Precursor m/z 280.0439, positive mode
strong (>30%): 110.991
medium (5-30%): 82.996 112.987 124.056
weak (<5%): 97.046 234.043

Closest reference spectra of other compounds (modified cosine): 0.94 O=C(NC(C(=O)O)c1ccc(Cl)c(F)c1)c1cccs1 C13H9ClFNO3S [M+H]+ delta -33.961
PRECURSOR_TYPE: [M+H]+
Formulas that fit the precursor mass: C7H9F4NO6 (+0.1 ppm), C13H10FNO3S (+0.3 ppm), C7H13Cl2F2N3O2 (+4.8 ppm), C13H5N5O3 (-9.4 ppm); 46 CHNOPSFCl formulas within 10 ppm
Empirical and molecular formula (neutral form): C13H10FNO3S
Major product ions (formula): 124.056 C7H7FN+, 82.996 C4H3S+
The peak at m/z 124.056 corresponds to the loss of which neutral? C6H4O3S
Functional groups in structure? carboxylic acid; amide; benzene ring; thiophene; aryl fluoride
Structural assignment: O=C(NC(C(=O)O)c1ccccc1F)c1ccsc1
Which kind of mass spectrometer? Bruker timsTOF Pro 2
Collision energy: stepped 20/40/60 eV
CCS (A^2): 156.0
